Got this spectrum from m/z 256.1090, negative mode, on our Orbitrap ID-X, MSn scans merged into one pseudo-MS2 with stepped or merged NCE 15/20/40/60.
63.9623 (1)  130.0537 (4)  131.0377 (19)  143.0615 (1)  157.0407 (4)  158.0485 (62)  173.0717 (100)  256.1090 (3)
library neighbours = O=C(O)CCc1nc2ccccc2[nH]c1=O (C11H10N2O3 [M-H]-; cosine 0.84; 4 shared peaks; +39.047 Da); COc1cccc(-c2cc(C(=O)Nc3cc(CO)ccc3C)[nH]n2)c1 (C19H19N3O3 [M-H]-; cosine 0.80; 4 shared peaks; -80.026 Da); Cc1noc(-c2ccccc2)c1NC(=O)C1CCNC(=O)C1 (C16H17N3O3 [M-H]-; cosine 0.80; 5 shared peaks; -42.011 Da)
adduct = [M-H]-
formula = C14H15N3O2
smiles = Cn1c(=O)ccc2ccc(NC(=O)NC3CC3)cc21
